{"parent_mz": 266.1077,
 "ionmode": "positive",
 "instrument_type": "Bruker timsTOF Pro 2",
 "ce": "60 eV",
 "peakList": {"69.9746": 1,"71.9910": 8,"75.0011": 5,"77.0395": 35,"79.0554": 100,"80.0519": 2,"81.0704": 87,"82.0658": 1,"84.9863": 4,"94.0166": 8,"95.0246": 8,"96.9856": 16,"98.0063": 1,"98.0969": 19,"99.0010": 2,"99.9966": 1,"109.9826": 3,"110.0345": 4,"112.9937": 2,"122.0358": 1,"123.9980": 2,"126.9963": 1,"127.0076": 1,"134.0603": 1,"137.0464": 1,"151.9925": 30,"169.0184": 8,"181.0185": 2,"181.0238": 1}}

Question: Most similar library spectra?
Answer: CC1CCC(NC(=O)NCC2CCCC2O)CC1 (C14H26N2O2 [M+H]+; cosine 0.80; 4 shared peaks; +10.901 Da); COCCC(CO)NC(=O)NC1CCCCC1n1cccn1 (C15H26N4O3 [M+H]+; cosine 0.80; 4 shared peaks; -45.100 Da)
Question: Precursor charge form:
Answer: [M+H]+
Question: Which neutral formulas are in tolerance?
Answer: C12H21Cl2NO (+1.5 ppm), C11H15N5OS (+2.6 ppm), C13H16ClN3O (+8.4 ppm), C5H15ClF3N7 (-9.6 ppm); 17 CHNOPSFCl formulas within 10 ppm
Question: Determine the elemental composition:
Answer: C11H15N5OS
Question: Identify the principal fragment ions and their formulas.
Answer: 151.9925 C5H2N3OS+; 98.0969 C6H12N+; 81.0704 C6H9+; 79.0554 C6H7+; 77.0395 C6H5+
Question: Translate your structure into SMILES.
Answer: NC1CCC(CNc2nnc(-c3ccon3)s2)C1
